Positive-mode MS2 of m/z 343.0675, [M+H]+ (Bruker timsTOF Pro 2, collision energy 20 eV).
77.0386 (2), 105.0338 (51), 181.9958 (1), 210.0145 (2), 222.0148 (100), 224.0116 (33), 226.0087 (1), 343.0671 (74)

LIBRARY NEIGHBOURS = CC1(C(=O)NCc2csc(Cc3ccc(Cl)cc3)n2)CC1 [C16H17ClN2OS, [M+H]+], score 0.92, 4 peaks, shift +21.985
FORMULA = C18H15ClN2OS
PRECURSOR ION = C18H16ClN2OS+
SMILES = c1cc(-c2nc(CNC(=O)c3ccccc3)sc2C)ccc1Cl
